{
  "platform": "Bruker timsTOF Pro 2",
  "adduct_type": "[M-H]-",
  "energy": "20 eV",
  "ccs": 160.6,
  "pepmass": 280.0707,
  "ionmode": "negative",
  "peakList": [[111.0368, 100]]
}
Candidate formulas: C15H14ClF2N (-1.1 ppm), C13H10F3N3O (+1.4 ppm), C10H12ClN7O (-4.3 ppm), C7H13ClFN7O2 (-8.4 ppm); 32 CHNOPSFCl formulas within 10 ppm. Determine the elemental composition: C13H10F3N3O. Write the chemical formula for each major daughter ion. 111.0368 C5H4FN2-. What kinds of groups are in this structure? urea; benzene ring; pyridine; aryl fluoride. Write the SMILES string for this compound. O=C(NCc1cc(F)ccc1F)Nc1ccncc1F. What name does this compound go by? 3-[(2,5-difluorophenyl)methyl]-1-(3-fluoropyridin-4-yl)urea.
